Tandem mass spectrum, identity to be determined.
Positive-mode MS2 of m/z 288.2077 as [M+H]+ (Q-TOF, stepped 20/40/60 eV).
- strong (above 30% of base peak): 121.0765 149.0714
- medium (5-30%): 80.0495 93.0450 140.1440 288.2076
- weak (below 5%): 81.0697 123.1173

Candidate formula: C17H25N3O. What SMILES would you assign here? Cc1nccc(CCC(=O)N2CC3(CCC3)C2C(C)C)n1.
